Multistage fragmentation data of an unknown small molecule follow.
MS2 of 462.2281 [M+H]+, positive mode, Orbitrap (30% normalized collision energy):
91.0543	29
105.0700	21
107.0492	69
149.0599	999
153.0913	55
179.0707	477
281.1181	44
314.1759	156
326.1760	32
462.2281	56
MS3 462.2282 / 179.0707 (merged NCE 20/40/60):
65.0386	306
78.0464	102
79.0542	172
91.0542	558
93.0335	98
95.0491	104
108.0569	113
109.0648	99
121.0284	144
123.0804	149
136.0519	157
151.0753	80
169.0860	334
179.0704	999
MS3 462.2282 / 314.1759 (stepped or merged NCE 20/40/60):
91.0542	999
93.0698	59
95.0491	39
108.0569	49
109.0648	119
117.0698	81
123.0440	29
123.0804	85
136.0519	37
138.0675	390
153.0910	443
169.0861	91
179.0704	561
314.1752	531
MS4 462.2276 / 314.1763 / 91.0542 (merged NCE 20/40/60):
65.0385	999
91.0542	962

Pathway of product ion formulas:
C28H32NO5+, minus C18H21NO2 gives C10H11O3+
C28H32NO5+, minus C9H8O2 gives C19H24NO3+, minus C12H17NO3 gives C7H7+
formula	C28H31NO5
smiles	COc1cc(C(=O)N(CCCc2ccccc2)Cc2ccc(CC(=O)O)cc2)cc(OC)c1C
